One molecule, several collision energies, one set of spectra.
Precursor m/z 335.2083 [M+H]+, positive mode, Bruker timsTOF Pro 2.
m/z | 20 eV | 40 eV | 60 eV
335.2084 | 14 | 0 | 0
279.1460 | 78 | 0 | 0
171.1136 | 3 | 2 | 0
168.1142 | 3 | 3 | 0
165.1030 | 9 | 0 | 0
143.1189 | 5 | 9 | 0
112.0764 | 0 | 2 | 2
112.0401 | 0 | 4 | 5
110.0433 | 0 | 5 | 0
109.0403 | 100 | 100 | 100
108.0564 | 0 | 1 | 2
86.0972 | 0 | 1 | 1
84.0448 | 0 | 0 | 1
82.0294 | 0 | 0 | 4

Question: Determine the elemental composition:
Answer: C17H26N4O3
Question: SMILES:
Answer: CCCN(C(=O)c1cn(C(C)(C)C)nc1C)C1CC(=O)N(C)C1=O
